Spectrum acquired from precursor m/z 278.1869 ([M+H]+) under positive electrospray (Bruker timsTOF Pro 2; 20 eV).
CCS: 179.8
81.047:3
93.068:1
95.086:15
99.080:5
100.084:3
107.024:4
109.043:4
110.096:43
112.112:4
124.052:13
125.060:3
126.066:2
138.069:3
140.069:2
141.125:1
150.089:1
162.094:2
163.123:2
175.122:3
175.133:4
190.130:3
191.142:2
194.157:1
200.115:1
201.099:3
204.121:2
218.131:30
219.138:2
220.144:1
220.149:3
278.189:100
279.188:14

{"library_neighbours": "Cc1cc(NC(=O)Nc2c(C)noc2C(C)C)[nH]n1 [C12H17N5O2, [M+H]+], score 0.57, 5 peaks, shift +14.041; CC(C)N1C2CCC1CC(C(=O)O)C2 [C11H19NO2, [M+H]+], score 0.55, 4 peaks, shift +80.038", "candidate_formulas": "C12H24FN3O3 (-2.0 ppm), C15H23N3O2 (+2.2 ppm), C13H28NO3P (-3.8 ppm), C14H28ClNO2 (-4.4 ppm), C8H20FN9O (+7.7 ppm); 7 CHNOPSFCl formulas within 10 ppm", "formula": "C15H23N3O2", "smiles": "CCCOC1(CNC(=O)c2cnccn2)CCCCC1"}
